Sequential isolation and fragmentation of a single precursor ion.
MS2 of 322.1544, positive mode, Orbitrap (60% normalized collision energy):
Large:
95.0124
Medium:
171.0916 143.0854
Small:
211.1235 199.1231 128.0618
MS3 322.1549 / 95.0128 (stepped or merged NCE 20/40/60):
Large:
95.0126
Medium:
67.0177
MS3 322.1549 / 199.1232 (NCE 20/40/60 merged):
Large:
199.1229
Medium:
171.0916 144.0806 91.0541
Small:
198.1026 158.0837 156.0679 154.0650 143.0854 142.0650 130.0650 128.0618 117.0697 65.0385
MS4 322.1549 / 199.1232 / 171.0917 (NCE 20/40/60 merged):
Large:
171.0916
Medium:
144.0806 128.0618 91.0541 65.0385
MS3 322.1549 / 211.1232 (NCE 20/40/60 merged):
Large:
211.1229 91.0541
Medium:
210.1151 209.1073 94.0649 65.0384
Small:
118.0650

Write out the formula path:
C19H20N3O2+, minus C14H17N3 gives C5H3O2+
C19H20N3O2+, minus C6H5NO2 gives C13H15N2+, minus C2H4 gives C11H11N2+
C19H20N3O2+, minus C5H5NO2 gives C14H15N2+
1. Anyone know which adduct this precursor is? [M+H]+
2. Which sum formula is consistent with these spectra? C19H19N3O2
3. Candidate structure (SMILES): Cc1cccc(-c2cc3n(n2)CCCN(C(=O)c2ccoc2)C3)c1
